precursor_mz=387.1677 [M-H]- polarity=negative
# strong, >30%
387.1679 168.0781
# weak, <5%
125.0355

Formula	C19H24N4O5
Name	N-[2-(1,3-dioxaindan-5-yl)-2-methylpropyl]-3-methyl-2,4-dioxo-1,3,7-triazaspiro[4.4]nonane-7-carboxamide
Smiles	CN1C(=O)NC2(CCN(C(=O)NCC(C)(C)c3ccc4c(c3)OCO4)C2)C1=O
Instrument	Bruker timsTOF Pro 2
Collision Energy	20 eV
Ccs	206.5
